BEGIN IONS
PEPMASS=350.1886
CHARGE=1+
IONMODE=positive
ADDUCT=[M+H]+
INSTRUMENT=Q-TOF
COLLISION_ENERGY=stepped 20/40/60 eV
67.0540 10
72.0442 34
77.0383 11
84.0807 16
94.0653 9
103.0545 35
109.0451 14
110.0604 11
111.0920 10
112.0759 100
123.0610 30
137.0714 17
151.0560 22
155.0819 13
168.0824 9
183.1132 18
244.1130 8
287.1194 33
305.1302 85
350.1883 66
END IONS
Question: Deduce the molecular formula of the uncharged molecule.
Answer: C18H24FN3O3
Question: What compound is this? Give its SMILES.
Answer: CN(C)C(=O)N1CCC(C(=O)NC2(c3ccccc3F)COC2)CC1
